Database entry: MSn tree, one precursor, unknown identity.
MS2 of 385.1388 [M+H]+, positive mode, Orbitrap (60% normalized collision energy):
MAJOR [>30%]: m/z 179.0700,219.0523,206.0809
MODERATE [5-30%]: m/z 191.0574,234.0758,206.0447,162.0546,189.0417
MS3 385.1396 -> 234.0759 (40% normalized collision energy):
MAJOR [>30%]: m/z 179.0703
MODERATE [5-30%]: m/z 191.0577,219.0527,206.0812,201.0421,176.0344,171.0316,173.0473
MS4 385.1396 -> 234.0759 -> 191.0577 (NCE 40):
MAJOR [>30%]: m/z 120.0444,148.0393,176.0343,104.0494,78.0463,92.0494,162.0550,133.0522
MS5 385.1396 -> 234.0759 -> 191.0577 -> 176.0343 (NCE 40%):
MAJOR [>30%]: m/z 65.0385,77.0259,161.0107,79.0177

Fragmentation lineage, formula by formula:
C20H21N2O6+ -(C8H9NO2)-> C12H12NO4+ -(C2H3O)-> C10H9NO3+ -(CH3)-> C9H6NO3+
Deduce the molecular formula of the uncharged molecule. C20H20N2O6. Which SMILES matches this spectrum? COc1cc2cc(C(=O)NC(C(=O)O)c3ccccc3)[nH]c2c(OC)c1OC.
